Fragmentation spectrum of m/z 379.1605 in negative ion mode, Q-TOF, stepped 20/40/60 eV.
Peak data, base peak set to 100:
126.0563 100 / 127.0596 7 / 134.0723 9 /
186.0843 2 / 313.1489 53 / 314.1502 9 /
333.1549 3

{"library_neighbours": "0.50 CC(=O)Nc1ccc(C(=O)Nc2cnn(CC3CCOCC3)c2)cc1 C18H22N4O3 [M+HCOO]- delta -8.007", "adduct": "[M+HCOO]-", "candidate_formulas": "C17H23FN4S (-1.3 ppm), C14H21F3N4O2 (+1.9 ppm), C14H24F2N4OS (-4.8 ppm), C16H28ClFN2S (-6.8 ppm); 38 CHNOPSFCl formulas within 10 ppm", "formula": "C14H21F3N4O2", "fragments": "134.0723 C7H8N3-, 126.0563 C6H8NO2-", "smiles": "Cc1nn(C)c(C)c1C(NC(=O)NCC1(CO)CC1)C(F)(F)F"}
